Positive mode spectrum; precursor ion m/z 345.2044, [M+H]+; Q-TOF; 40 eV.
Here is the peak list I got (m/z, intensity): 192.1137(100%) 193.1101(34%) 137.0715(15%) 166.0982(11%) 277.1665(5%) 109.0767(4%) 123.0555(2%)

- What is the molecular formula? C17H24N6O2
- Which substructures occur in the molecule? amide; methoxy; aniline nitrogen; piperazine; pyrazole; pyrimidine
- Compound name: 1-[4-(4-methoxy-6-methylpyrimidin-2-yl)piperazin-1-yl]-4-(1H-pyrazol-1-yl)butan-1-one
- Structure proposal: COc1cc(C)nc(N2CCN(C(=O)CCCn3cccn3)CC2)n1
